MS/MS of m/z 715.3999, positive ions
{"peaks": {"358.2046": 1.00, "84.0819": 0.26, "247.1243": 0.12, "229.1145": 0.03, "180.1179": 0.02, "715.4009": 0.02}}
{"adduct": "[2M+H]+", "formula": "C19H24FN5O", "fragments": "84.0819 C5H10N+", "rdbe": "10", "smiles": "CC1CCN(C(=O)c2cn(C3CCCNC3)nn2)C1c1cccc(F)c1", "instrument": "Bruker timsTOF Pro 2", "collision_energy": "stepped 20/40/60 eV", "ccs": "264.5"}
